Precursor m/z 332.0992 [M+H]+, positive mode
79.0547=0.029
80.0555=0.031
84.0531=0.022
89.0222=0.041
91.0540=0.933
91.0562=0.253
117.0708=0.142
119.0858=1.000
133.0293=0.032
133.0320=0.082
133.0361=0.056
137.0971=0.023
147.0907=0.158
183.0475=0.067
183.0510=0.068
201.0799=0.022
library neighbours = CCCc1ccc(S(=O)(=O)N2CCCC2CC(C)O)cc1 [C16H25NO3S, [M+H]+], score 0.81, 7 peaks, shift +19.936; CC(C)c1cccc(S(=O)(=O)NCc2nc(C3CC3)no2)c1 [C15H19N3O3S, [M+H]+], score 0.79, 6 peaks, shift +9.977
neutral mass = 331.0912
candidate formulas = C12H21ClF2NO3P (+1.1 ppm), C14H21NO4S2 (+2.2 ppm), C11H23ClNO6P (-9.8 ppm), C10H23ClN3O3PS (+10.0 ppm); 67 CHNOPSFCl formulas within 10 ppm
formula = C14H21NO4S2
smiles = CCCc1ccc(S(=O)(=O)NC2(C)CCS(=O)(=O)C2)cc1
name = N-(3-methyl-1,1-dioxo-1lambda6-thiolan-3-yl)-4-propylbenzene-1-sulfonamide
instrument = Bruker timsTOF Pro 2
collision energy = 40 eV
ccs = 173.7
